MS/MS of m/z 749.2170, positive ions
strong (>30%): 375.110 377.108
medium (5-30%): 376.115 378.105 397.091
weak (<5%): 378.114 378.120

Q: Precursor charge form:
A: [2M+H]+
Q: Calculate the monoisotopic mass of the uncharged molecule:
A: 374.1033
Q: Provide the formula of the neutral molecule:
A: C19H19ClN2O4
Q: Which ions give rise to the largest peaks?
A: 375.110 C19H20ClN2O4+
Q: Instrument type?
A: Bruker timsTOF Pro 2
Q: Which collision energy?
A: 20 eV
Q: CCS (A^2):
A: 276.3
